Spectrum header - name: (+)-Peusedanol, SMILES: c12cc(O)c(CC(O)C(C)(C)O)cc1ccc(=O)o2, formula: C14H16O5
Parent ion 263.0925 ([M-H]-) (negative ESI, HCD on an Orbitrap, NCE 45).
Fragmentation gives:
[175.0389,100] [245.0808,21] [227.0704,11] [187.0391,7] [147.0443,4] [263.0914,4] [174.0314,2].
